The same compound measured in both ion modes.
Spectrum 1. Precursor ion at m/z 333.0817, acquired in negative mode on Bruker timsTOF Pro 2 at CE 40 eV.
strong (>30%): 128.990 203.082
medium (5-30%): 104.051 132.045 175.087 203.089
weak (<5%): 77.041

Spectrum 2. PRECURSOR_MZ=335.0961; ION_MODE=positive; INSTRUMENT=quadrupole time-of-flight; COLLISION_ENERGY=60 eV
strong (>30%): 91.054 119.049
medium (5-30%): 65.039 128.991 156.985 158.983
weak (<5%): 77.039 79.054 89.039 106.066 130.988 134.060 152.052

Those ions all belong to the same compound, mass 334.0890 from 333.0817 as [M-H]-, 334.0888 from 335.0961 as [M+H]+.
Q: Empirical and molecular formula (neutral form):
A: C17H16ClFN2O2
Q: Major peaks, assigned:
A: from the [M-H]- precursor, 203.082 C11H11N2O2-; 175.087 C10H11N2O-; 132.045 C8H6NO-; 128.990 C6H3ClF-
Q: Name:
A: 5-chloro-N-{[3-(ethylcarbamoyl)phenyl]methyl}-2-fluorobenzamide
Q: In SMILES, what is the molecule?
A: N(Cc1cccc(C(=O)NCC)c1)C(=O)c1cc(Cl)ccc1F
